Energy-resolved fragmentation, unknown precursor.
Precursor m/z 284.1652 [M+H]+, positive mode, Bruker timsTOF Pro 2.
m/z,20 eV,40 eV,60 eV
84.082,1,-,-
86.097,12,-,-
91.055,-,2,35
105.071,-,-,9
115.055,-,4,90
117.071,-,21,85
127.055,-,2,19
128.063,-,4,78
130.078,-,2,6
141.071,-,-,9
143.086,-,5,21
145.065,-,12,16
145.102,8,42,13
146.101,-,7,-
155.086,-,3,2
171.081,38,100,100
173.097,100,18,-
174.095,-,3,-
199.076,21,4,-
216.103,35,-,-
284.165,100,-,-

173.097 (C12H13O+) rules the low-energy spectrum, and 171.081 (C12H11O+) rules the high-energy one.
Question: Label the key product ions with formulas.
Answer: 216.103 C13H14NO2+; 199.076 C13H11O2+; 173.097 C12H13O+; 171.081 C12H11O+; 145.102 C11H13+; 145.065 C10H9O+; 143.086 C11H11+; 128.063 C10H8+
Question: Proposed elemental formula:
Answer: C18H21NO2
Question: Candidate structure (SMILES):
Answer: O=C(Cc1coc2cc3c(cc12)CCC3)NC1CCCC1
